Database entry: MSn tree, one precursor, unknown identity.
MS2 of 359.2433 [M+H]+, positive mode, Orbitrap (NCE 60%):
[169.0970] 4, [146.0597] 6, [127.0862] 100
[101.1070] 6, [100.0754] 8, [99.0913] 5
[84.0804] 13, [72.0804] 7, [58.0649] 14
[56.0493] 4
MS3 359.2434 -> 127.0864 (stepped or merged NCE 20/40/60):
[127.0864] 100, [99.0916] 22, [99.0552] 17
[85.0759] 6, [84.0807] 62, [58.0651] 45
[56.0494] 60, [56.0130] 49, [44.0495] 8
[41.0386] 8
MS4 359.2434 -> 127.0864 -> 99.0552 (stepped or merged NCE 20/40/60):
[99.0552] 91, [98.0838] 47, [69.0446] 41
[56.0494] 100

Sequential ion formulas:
C20H31N4O2+ -(C14H20N2O)-> C6H11N2O+ -(C2H4)-> C4H7N2O+
- Best-fit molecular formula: C20H30N4O2
- Elucidated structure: CC(=O)N1CCCN(C(=O)NCC(c2ccccc2)N2CCCC2)CC1
